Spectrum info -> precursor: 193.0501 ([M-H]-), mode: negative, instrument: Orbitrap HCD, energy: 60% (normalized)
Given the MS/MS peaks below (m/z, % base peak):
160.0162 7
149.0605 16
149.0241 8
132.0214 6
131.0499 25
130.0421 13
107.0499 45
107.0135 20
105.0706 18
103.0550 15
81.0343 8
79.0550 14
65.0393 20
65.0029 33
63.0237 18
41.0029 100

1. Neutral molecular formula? C10H10O4
2. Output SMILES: CC1Cc2cc(O)cc(O)c2C(=O)O1
3. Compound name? 6-Hydroxymellein
